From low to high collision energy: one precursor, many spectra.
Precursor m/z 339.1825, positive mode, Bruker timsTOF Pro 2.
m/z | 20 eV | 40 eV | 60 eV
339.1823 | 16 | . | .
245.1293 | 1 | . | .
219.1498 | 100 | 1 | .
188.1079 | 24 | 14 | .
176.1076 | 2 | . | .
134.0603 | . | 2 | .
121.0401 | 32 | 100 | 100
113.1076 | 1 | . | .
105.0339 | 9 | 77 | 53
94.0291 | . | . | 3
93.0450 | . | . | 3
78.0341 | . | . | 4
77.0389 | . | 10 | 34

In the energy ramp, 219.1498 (C13H19N2O+) starts as the base peak and 121.0401 (C6H5N2O+) ends as it.
- Give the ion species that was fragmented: [M+H]+
- What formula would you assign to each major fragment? 219.1498 C13H19N2O+, 188.1079 C12H14NO+, 121.0401 C6H5N2O+, 105.0339 C7H5O+, 77.0389 C6H5+
- Formula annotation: C19H22N4O2
- Structure, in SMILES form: CN(C(=O)Nc1cccnc1)C1CCN(C(=O)c2ccccc2)CC1
- Compound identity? 3-(1-benzoylpiperidin-4-yl)-3-methyl-1-(pyridin-3-yl)urea
